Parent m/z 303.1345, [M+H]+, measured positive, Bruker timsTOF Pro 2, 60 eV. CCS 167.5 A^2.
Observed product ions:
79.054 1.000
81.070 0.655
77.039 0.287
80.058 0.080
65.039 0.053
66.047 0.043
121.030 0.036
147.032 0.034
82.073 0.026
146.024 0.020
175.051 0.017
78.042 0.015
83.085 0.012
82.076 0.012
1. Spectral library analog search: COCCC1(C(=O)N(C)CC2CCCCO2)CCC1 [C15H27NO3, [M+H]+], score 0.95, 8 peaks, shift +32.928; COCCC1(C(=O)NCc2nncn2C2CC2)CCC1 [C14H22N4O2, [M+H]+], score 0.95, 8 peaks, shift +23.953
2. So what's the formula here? C16H18N2O4
3. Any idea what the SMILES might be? COCCC1(c2nc(-c3ccc4c(c3)OCO4)no2)CCC1
4. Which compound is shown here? 3-(1,3-dioxaindan-5-yl)-5-[1-(2-methoxyethyl)cyclobutyl]-1,2,4-oxadiazole
